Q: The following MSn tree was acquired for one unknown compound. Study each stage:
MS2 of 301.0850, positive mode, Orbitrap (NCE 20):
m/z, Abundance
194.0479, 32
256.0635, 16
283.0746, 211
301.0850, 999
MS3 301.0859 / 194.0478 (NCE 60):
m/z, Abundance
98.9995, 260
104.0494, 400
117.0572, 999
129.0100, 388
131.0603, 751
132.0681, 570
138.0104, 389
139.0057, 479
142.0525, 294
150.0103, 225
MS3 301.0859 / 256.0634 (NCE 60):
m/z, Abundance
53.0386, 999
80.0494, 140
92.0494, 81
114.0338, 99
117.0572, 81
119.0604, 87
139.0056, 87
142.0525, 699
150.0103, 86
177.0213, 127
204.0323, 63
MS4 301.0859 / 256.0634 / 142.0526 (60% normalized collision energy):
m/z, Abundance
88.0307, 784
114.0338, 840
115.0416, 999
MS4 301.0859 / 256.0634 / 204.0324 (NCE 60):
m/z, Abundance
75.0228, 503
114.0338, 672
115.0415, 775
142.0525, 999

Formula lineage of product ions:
C15H14ClN4O+, minus C6H5NO gives C9H9ClN3+
C15H14ClN4O+, minus CH3NO gives C14H11ClN3+, minus C5H5ClN gives C9H6N2+
C15H14ClN4O+, minus CH3NO gives C14H11ClN3+, minus C4H4 gives C10H7ClN3+
ADDUCT: [M+H]+
FORMULA: C15H13ClN4O
SMILES: N#CC1(CC(=O)Nc2ccn(-c3ccccc3Cl)n2)CC1
NAME: N-[1-(2-chlorophenyl)-1H-pyrazol-3-yl]-2-(1-cyanocyclopropyl)acetamide
